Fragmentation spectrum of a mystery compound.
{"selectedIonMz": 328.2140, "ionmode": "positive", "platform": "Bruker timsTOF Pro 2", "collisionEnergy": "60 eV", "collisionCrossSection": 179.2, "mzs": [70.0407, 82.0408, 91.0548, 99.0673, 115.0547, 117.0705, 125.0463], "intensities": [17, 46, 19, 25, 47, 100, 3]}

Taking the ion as [M+H]+, the neutral mass is 328.2140 - 1.0073 = 327.2067 Da.
Even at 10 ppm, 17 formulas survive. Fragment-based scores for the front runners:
C15H26FN5O2 -1.0 ppm, 82%
C18H25N5O +2.5 ppm, 100%
C16H30N3O2P -2.6 ppm, 82%
C18H25N5O is favoured by the fragmentation data (+2.5 ppm; RDBE 9).
Fragment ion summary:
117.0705 C9H9+, loss of C9H17N5O
115.0547 C9H7+, loss of C9H19N5O
99.0673 C3H7N4+, loss of C15H19NO
91.0548 C7H7+, loss of C11H19N5O; benzyl/tropylium
82.0408 C3H4N3+, loss of C15H22N2O
70.0407 C2H4N3+, loss of C16H22N2O
Each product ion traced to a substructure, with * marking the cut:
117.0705 *C1CCc2ccccc21
115.0547 *C1CCc2ccccc21
99.0673 *NCc1ncnn1*
91.0548 *Cc1ccccc1*
The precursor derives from 1-[(1-tert-butyl-1H-1,2,4-triazol-5-yl)methyl]-3-(2,3-dihydro-1H-inden-1-yl)-3-methylurea (C18H25N5O), SMILES CN(C(=O)NCc1ncnn1C(C)(C)C)C1CCc2ccccc21.
